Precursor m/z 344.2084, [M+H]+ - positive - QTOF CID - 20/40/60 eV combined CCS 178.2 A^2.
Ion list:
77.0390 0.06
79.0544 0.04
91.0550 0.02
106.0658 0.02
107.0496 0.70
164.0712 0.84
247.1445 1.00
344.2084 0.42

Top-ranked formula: C18H25N5O2
Deduced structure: Cc1nc(C)n(CC2CCCN2Cc2cccc(OCC(N)=O)c2)n1
